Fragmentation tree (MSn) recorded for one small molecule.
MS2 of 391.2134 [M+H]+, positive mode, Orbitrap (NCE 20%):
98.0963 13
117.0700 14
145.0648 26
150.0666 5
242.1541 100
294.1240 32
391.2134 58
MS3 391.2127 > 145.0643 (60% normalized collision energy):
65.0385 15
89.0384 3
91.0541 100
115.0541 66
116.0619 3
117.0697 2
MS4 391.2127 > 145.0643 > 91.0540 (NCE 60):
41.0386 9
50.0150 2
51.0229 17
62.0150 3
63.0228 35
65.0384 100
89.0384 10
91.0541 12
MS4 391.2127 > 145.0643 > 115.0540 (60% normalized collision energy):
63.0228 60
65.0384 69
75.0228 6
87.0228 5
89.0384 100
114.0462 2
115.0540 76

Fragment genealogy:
C23H27N4O2+ -(C13H18N4O)-> C10H9O+ -(C3H2O)-> C7H7+
C23H27N4O2+ -(C13H18N4O)-> C10H9O+ -(CH2O)-> C9H7+
{"formula": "C23H26N4O2", "smiles": "Cc1cn2nc(OCC3CCN(C(=O)C4(c5ccccc5)CC4)CC3)ccc2n1"}
